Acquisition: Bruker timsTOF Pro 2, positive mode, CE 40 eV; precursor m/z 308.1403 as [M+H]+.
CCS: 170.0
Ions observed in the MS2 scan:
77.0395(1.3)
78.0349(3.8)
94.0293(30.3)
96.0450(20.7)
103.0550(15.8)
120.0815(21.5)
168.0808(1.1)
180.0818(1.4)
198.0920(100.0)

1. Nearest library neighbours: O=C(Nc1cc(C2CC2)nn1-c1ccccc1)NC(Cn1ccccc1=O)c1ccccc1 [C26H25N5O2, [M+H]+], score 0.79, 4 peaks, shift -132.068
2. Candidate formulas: C13H20F3N3S (+0.1 ppm), C16H22NO3P (-2.3 ppm), C18H17N3O2 (+3.1 ppm), C15H21ClF3N (+5.1 ppm), C10H21N5O4S (+5.2 ppm); 30 CHNOPSFCl formulas within 10 ppm
3. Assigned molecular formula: C18H17N3O2
4. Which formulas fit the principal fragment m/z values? 198.0920 C13H12NO+; 120.0815 C8H10N+; 103.0550 C8H7+; 96.0450 C5H6NO+; 94.0293 C5H4NO+
5. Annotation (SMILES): O=C(NC(Cn1ccccc1=O)c1ccccc1)c1ccc[nH]1
